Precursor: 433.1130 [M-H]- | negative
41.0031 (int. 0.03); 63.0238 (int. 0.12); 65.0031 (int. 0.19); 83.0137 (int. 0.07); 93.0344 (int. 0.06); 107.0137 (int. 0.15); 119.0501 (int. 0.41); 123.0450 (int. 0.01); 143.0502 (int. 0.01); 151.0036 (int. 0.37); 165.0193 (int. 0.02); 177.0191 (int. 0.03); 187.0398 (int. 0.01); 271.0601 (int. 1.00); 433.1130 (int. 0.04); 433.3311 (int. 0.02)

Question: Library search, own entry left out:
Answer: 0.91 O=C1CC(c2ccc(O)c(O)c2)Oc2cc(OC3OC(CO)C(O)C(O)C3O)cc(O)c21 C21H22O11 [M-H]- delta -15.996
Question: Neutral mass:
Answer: 434.1213
Question: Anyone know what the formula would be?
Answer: C21H22O10
Question: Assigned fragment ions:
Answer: 271.0601 C15H11O5-, 151.0036 C7H3O4-, 119.0501 C8H7O-
Question: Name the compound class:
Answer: Phenylpropanoids and polyketides > Flavonoids > Flavonoid glycosides
Question: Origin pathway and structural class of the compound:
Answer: Shikimates and Phenylpropanoids > Flavonoids > Flavanones
Question: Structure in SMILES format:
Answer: O=C1CC(c2ccc(O)cc2)Oc2cc(OC3OC(CO)C(O)C(O)C3O)cc(O)c21
Question: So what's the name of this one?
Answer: Prunin
Question: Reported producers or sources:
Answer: Prunus avium, Prunus davidiana and 16 more
Question: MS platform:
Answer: Orbitrap ID-X, MSn scans merged into one pseudo-MS2
Question: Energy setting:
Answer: stepped or merged NCE 15/20/40/60
